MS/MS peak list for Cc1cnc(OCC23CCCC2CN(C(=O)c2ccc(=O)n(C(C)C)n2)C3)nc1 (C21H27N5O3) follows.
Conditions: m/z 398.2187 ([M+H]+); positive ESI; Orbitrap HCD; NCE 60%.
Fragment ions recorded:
79.054 = 0.13
107.085 = 0.14
111.055 = 0.70
113.034 = 0.13
121.064 = 0.15
123.018 = 0.28
124.112 = 0.08
141.029 = 1.00
151.075 = 0.07
165.066 = 0.10
183.076 = 0.44
246.124 = 0.09
